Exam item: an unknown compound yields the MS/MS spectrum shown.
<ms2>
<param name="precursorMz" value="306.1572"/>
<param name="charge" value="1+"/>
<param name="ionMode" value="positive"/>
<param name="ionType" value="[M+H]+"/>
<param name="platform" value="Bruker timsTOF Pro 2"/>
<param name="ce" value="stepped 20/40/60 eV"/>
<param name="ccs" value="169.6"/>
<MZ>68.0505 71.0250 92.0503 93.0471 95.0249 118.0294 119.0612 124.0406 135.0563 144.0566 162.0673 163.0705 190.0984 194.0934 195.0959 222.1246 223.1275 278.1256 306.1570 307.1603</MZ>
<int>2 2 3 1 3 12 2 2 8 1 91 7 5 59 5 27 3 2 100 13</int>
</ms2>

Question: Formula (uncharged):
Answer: C14H19N5O3
Question: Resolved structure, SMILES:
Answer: CCOc1cc(N2CC(OC)CC2c2nnc(C)o2)ncn1
